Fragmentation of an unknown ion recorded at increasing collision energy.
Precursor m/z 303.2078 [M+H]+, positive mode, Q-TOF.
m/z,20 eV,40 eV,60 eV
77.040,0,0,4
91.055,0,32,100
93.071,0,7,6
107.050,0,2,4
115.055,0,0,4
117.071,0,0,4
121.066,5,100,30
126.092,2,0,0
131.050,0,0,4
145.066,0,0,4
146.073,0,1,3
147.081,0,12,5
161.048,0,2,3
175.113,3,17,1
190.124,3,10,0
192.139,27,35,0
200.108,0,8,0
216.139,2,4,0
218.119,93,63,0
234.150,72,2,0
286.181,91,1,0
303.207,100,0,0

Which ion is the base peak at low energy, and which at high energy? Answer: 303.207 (C18H27N2O2+) and 91.055 (C7H7+), respectively.
Q: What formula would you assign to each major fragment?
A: 286.181 C18H24NO2+, 234.150 C14H20NO2+, 218.119 C13H16NO2+, 192.139 C12H18NO+, 175.113 C12H15O+, 147.081 C10H11O+, 121.066 C8H9O+, 91.055 C7H7+
Q: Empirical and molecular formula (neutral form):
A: C18H26N2O2
Q: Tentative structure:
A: COc1ccccc1CC1CCCN1C(=O)CC1(N)CCC1
